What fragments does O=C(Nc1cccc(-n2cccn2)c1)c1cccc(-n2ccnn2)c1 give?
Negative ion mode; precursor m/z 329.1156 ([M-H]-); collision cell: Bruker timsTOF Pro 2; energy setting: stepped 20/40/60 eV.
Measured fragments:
Product m/z & abundance \\
116.0512 & 246 \\
131.0617 & 52 \\
157.0413 & 327 \\
158.0718 & 38 \\
184.0515 & 34 \\
301.1108 & 402 \\
329.1167 & 999 \\
